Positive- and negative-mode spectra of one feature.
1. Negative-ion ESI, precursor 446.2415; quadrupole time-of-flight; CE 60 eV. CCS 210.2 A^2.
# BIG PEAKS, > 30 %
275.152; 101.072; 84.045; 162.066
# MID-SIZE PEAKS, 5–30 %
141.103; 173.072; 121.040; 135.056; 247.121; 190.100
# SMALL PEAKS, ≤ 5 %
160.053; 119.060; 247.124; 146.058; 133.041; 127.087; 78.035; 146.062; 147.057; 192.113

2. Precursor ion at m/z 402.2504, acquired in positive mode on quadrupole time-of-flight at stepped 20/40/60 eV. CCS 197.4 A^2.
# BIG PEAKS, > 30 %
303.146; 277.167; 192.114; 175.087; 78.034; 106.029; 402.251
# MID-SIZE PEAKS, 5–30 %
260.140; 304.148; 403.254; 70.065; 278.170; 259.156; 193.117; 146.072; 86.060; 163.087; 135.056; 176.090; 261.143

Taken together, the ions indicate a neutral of 401.2433 from 446.2415 as [M+HCOO]-; 401.2431 from 402.2504 as [M+H]+.
formula: C21H31N5O3
fragments: from the [M+H]+ precursor, 303.146 C15H19N4O3+, 277.167 C14H21N4O2+, 192.114 C10H14N3O+, 175.087 C10H11N2O+, 78.034 C5H4N+
smiles: O=C(CCCNC(=O)NC1CCCCC1)NC1CCN(C(=O)c2ccccn2)C1
